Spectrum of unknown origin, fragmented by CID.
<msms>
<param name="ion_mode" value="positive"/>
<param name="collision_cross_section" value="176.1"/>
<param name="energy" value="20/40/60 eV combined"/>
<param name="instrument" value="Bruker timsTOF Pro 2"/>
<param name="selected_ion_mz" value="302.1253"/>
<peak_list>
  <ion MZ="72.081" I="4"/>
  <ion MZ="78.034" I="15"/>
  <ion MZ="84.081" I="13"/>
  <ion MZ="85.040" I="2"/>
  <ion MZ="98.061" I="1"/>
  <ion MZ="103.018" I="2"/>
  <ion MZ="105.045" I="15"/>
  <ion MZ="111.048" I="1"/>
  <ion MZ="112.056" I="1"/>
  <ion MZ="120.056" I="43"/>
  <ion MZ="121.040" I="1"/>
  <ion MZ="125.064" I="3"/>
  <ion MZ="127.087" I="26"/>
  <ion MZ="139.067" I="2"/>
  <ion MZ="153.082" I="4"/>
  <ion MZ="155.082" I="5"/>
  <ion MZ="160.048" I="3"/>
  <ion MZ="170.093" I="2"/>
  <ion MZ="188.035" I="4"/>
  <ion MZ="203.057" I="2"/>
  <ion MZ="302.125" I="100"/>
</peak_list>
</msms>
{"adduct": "[M+H]+", "neutral_mass": "301.1175", "precursor_ion": "C14H16N5O3+", "fragments": "127.087 C6H11N2O+; 120.056 C6H6N3+; 105.045 C6H5N2+; 84.081 C5H10N+; 78.034 C5H4N+", "formula": "C14H15N5O3", "rdbe": "10", "groups": "imide, urea, pyridine", "smiles": "O=C1NC(CCC)C(=O)N1Cc1nc(-c2ccccn2)no1"}
